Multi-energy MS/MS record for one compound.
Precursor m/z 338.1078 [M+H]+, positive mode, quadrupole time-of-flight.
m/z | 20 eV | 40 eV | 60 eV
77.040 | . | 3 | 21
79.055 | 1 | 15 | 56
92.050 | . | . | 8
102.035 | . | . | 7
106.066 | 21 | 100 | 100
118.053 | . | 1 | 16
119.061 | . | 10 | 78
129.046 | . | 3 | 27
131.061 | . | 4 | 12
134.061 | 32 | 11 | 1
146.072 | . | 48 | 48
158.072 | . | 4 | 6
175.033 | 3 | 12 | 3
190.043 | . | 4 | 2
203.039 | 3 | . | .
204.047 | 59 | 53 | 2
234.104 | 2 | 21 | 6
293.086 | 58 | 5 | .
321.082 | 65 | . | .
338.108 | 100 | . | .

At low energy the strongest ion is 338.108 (C17H16N5OS+), but at high energy 106.066 (C7H8N+) outgrows it.
{"fragments": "321.082 C17H13N4OS+, 293.086 C16H13N4S+, 134.061 C8H8NO+, 106.066 C7H8N+, 79.055 C6H7+, 77.040 C6H5+", "formula": "C17H15N5OS", "smiles": "Cn1c2ccccc2n2c(SC(C(N)=O)c3ccccc3)nnc12"}
